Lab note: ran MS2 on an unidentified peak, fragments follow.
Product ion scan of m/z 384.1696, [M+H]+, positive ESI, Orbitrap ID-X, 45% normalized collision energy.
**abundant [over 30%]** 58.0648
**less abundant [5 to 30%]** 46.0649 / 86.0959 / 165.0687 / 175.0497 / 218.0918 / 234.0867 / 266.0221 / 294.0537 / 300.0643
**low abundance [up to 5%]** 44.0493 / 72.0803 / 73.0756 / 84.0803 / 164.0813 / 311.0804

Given [M+H]+, one obtains M = 384.1696 - 1.0073 = 383.1623 Da.
We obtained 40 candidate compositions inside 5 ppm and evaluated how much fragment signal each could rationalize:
C16H25N5O4S -1.0 ppm, 97%
C10H26N9O3PS +1.6 ppm, 90%
C15H23FN7O2P -3.0 ppm, 94%
Fragment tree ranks C16H25N5O4S first (-1.0 ppm, RDBE 7).
Peak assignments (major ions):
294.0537 C12H12N3O4S+, loss of C4H14N2
165.0687 C5H13N2O2S+, loss of C11H13N3O2
86.0959 C5H12N+, loss of C11H14N4O4S
58.0648 C3H8N+, loss of C13H18N4O4S; dimethyliminium
46.0649 C2H8N+, loss of C14H18N4O4S
Substructures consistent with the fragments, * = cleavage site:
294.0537 *CCCNS(=O)(=O)c1cc(-c2[nH]ncc2C(*)=O)oc1C
165.0687 *S(=O)(=O)NCCCN(C)C
86.0959 *CCCN(C)C
58.0648 *CN(C)C
Compound: 5-(4-{[3-(DIMETHYLAMINO)PROPYL]SULFAMOYL}-5-METHYLFURAN-2-YL)-N,N-DIMETHYL-1H-PYRAZOLE-4-CARBOXAMIDE. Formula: C16H25N5O4S. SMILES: Cc1oc(-c2[nH]ncc2C(=O)N(C)C)cc1S(=O)(=O)NCCCN(C)C.
